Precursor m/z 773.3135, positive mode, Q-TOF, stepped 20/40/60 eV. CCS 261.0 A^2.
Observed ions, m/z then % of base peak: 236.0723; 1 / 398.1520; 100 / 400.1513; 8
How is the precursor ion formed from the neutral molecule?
[2M+Na]+
MONOISOTOPIC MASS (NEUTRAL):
375.1617
Provide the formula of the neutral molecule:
C19H25N3O3S
Proposed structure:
CCOc1ccccc1-c1noc(CSCC(=O)NC2CCCCC2)n1
Proposed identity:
N-cyclohexyl-2-({[3-(2-ethoxyphenyl)-1,2,4-oxadiazol-5-yl]methyl}sulfanyl)acetamide
